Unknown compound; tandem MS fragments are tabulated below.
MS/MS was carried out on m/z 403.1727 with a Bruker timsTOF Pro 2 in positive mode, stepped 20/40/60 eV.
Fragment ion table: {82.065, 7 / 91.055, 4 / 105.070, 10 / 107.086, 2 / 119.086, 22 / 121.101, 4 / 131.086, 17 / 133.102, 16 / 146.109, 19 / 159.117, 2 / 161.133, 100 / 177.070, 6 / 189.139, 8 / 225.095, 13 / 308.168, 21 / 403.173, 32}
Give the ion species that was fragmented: [M+H]+
Elemental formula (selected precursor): C18H31N2O4S2+
What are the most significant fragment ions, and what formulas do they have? 308.168 C17H26NO2S+, 225.095 C12H17O2S+, 161.133 C12H17+, 146.109 C11H14+, 105.070 C8H9+
What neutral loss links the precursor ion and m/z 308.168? CH5NO2S
What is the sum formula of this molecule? C18H30N2O4S2
What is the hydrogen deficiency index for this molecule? 5
What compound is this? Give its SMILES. Cc1cc(C(C)(C)C)cc(C)c1S(=O)(=O)N1CCC(NS(C)(=O)=O)CC1
